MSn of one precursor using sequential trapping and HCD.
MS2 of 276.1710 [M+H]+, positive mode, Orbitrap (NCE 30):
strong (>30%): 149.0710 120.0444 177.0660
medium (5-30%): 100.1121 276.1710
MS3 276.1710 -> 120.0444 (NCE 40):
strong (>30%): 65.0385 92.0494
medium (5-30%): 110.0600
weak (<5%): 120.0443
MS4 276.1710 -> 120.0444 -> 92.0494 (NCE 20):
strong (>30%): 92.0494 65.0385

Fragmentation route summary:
C15H22N3O2+ -(C8H16N2O)-> C7H6NO+ -(CO)-> C6H6N+
FORMULA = C15H21N3O2
SMILES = Cc1ncccc1C(=O)NCC(=O)NC1CCCCC1
